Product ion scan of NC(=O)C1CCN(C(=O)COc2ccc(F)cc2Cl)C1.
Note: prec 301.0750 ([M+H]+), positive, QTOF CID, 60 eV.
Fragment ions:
S [> 30 %]: m/z 95.030 [C6H4F+]; 128.991 [C6H3ClF+]
M [5–30 %]: m/z 70.030 [C3H4NO+]; 70.066 [C4H8N+]; 72.046 [C3H6NO+]; 74.016; 83.073 [C5H9N+]; 86.048 [C3H6N2O+]; 96.038 [C6H5F+]; 108.986; 111.000; 112.077 [C6H10NO+]; 131.007 [C6H5ClF+]; 156.998; 159.001 [C7H5ClFO+]
W [≤ 5 %]: m/z 68.051 [C4H6N+]; 75.025; 80.051; 93.015 [C6H2F+]; 98.062 [C5H8NO+]
CCS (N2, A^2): 165.2
